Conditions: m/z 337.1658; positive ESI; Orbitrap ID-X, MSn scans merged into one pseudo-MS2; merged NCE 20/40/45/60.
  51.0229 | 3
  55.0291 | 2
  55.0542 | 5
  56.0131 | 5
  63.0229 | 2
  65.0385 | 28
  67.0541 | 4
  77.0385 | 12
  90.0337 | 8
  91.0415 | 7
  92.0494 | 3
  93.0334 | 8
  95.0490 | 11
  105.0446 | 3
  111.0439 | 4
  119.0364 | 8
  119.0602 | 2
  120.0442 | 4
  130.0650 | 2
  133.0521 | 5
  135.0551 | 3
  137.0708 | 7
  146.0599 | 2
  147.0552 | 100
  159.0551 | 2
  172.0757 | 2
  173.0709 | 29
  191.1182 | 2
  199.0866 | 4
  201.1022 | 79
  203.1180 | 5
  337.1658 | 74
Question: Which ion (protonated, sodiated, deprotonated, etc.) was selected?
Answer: [M+H]+
Question: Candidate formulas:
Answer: C15H25FO7 (+0.3 ppm), C19H20N4O2 (-0.3 ppm), C10H22FN8O2P (-0.6 ppm), C13H25ClF4N2O (-1.9 ppm), C13H26Cl2N6 (-3.2 ppm); 22 CHNOPSFCl formulas within 5 ppm
Question: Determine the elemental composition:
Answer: C19H20N4O2
Question: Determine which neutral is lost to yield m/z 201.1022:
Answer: C7H8N2O
Question: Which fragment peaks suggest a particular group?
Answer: 77.0385 = phenyl
Question: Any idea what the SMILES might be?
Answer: c1ccc2oc(N3CCC(COc4ccc(C5CC5)nn4)C3)nc2c1
